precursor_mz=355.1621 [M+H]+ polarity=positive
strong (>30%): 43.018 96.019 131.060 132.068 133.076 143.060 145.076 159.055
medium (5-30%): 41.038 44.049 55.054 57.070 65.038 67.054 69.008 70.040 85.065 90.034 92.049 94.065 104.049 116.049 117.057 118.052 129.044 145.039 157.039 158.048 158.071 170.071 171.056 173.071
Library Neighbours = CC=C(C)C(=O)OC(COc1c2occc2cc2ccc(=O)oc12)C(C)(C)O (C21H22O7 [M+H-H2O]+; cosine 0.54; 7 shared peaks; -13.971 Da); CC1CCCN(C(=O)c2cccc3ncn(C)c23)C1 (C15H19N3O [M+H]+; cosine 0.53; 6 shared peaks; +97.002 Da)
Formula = C16H18N8O2
Fragments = 96.019 C3H2N3O+; 67.054 C5H7+; 43.018 C2H3O+
Smiles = c1(NC(=O)c2cn(CC3(C)COC3)nn2)cccc(-c2nnnn2C)c1
Instrument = Orbitrap ID-X
Collision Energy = NCE 60
